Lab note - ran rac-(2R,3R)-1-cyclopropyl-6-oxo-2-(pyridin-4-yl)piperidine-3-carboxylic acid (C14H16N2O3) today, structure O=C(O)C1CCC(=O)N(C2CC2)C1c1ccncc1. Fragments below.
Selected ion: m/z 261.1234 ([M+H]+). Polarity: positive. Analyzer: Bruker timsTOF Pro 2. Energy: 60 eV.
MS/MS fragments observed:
<masses>160.076 144.081 132.081 130.066 120.082 119.062 118.066 117.058 115.054 106.066 105.045 104.050 103.055 93.058 92.050 91.055 82.029 80.050 79.042 77.039</masses>
<heights>36 19 64 60 12 53 50 68 12 63 13 47 12 49 23 17 22 100 14 13</heights>
<annotation>"C10H10NO+" "C10H10N+" "C9H10N+" "C9H8N+" "C8H10N+" "C7H7N2+" "C8H8N+" "C8H7N+" "C9H7+" "C7H8N+" "C6H5N2+" "C7H6N+" "C8H7+" "C6H7N+" "C6H6N+" "" "C4H4NO+" "C5H6N+" "C5H5N+" "C6H5+"</annotation>
